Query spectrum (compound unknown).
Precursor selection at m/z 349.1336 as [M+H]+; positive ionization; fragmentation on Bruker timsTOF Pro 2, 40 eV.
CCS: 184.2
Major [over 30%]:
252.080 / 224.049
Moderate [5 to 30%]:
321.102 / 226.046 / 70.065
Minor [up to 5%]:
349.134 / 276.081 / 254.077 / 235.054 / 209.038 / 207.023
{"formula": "C16H20N4O3S", "smiles": "CCOC(=O)c1sc2nc(C)nc(NC3CCCNC3=O)c2c1C"}
